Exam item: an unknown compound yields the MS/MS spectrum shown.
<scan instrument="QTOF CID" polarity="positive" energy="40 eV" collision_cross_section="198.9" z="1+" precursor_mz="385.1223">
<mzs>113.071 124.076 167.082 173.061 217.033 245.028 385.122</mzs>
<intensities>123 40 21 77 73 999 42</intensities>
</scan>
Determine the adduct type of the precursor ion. [M+H]+
Based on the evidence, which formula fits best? C20H20N2O4S
Assigned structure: s1c(C(=O)N2CCC3(CNC(=O)C3)C2)ccc1-c1ccc2c(c1)OCCO2
Identify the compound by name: 7-[5-(2,3-dihydro-1,4-benzodioxin-6-yl)thiophene-2-carbonyl]-2,7-diazaspiro[4.4]nonan-3-one
